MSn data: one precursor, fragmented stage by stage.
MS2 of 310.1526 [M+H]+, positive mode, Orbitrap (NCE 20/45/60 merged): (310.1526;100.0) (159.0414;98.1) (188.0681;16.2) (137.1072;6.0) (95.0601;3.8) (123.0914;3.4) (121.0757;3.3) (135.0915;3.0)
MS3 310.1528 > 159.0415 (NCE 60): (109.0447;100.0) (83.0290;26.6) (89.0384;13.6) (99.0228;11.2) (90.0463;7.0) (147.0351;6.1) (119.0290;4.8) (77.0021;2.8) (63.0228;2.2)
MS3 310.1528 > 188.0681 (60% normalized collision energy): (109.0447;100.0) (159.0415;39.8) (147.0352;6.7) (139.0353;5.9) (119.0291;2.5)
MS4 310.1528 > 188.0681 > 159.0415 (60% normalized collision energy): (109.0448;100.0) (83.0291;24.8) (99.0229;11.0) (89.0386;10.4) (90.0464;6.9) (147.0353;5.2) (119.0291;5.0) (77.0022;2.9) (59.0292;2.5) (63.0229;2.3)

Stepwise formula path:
C16H19F3N3+ -(C8H13N3)-> C8H6F3+
C16H19F3N3+ -(C7H10N2)-> C9H9F3N+ -(CH3N)-> C8H6F3+
{"formula": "C16H18F3N3", "smiles": "Cc1cnn(CC2CN(Cc3ccc(C(F)(F)F)cc3)C2)c1"}
